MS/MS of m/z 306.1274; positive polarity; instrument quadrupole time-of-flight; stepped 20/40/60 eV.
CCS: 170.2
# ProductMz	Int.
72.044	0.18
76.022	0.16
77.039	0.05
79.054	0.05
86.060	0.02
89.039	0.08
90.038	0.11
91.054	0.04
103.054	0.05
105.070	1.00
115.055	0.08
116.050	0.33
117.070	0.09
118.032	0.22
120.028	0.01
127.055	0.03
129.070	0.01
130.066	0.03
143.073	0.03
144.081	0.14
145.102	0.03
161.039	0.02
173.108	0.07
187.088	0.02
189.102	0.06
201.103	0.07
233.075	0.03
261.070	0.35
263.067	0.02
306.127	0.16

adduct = [M+H]+
formula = C15H19N3O2S
smiles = CC(Cc1nnc(SCC(=O)N(C)C)o1)c1ccccc1
